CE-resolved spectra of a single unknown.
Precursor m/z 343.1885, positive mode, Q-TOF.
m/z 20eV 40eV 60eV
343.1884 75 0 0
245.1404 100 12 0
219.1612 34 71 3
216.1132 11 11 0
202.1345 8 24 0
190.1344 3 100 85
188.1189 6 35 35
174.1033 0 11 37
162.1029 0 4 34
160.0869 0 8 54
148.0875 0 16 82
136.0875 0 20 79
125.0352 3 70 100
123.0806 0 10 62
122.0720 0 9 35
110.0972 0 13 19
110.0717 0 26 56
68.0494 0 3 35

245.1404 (C13H17N4O+) dominates at low energy and 125.0352 (C5H5N2O2+) at high energy.
adduct: [M+H]+
formula: C17H22N6O2
smiles: Cn1c(C(=O)N2CC(c3nc(C4CC4)n[nH]3)C(C3CC3)C2)c[nH]c1=O
